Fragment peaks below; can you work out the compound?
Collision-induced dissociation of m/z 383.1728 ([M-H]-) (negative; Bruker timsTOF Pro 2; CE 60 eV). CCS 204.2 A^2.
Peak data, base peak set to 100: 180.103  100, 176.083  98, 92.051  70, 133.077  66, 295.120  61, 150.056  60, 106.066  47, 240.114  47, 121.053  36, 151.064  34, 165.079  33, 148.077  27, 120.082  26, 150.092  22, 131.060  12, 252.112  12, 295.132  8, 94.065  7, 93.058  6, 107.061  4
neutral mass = 384.1798
precursor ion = C20H23N4O4-
fragments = 295.120 C16H15N4O2-, 180.103 C10H14NO2-, 176.083 C9H10N3O-, 133.077 C8H9N2-, 92.051 C6H6N-
neutral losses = C4H8O2 (C4H8O2) to 295.120
formula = C20H24N4O4
rdbe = 11
groups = ester, amide, methoxy, urea, benzene ring
smiles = O=C1NCCN1c1cccc(NC(=O)c2[nH]c(C)c(C(=O)OC)c2CCC)c1
